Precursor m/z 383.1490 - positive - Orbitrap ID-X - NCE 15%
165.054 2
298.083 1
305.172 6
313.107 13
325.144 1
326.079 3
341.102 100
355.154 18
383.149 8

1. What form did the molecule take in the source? [M+H-H2O]+
2. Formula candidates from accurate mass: C22H24O7 (+0.2 ppm), C15H22ClFN8O2 (-3.8 ppm), C10H19F3N10O4 (-5.0 ppm); 68 CHNOPSFCl formulas within 5 ppm
3. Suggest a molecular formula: C22H24O7
4. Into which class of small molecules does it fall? Phenylpropanoids and polyketides > Tannins
5. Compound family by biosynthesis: Shikimates and Phenylpropanoids / Lignans / Dibenzocyclooctadienes lignans
6. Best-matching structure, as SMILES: COC1=C(OC)C(=O)C23C(=C1)CC(C)C2(C)C(O)c1cc2c(c(OC)c13)OCO2
7. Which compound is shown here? Heteroclitin G
8. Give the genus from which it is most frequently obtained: Kadsura
